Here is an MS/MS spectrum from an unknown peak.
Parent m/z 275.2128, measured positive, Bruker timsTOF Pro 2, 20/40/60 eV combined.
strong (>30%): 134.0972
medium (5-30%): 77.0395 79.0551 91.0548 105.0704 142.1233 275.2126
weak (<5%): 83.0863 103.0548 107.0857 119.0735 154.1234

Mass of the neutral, [M+H]+ basis: 275.2128 - 1.0073 = 274.2055 Da
Got 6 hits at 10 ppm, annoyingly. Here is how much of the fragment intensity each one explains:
C14H27FN2O2 -0.5 ppm, 14%
C17H26N2O +3.7 ppm, 92%
C14H30N2OS -8.6 ppm, 14%
Top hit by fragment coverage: C17H26N2O [+3.7 ppm, RDBE 6]
Breaking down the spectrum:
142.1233 C8H16NO+, loss of C9H11N
134.0972 C9H12N+, loss of C8H15NO
105.0704 C8H9+, loss of C9H18N2O
103.0548 C8H7+, loss of C9H20N2O
91.0548 C7H7+, loss of C10H20N2O
79.0551 C6H7+, loss of C11H20N2O
77.0395 C6H5+, loss of C11H22N2O; phenyl
Fragment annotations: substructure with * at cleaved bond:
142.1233 *CC(=O)NC1CCCCC1
134.0972 *CNc1cc(C)cc(C)c1
105.0704 *c1cc(C)cc(C)c1
103.0548 *c1cc(C)cc(C)c1
Spectrum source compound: c1c(C)cc(NCCC(=O)NC2CCCCC2)cc1C, C17H26N2O.
